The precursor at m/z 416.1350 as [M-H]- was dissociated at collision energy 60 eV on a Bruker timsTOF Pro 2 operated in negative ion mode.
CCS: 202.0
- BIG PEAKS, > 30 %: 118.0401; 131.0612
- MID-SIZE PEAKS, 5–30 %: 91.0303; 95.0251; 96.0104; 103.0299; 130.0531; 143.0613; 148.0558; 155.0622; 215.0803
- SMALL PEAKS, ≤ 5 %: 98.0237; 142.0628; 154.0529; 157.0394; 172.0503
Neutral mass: 417.1413. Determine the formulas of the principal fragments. 215.0803 C10H10F3N2-; 143.0613 C9H7N2-; 131.0612 C8H7N2-; 118.0401 C6H4N3-; 95.0251 C4H3N2O-. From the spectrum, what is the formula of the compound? C20H18F3N5O2. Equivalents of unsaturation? 13. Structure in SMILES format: O=C(CCc1nc(-c2ccccn2)no1)Nc1cccc2c1CN(CC(F)(F)F)C2.
